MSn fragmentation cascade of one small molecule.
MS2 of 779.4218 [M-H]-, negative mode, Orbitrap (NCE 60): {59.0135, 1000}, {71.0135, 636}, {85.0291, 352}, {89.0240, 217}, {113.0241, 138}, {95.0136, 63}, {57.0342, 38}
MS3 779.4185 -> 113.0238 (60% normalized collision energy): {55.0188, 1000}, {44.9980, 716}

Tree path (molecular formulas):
C41H63O14- -(C36H58O11)-> C5H5O3-
{"formula": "C41H64O14", "smiles": "CC1(C)CCC2(C(=O)O)CCC3(C)C(=CCC4C5(C)CCC(OC6OC(C(=O)O)C(OC7OCC(O)C(O)C7O)C(O)C6O)C(C)(C)C5CCC43C)C2C1O"}
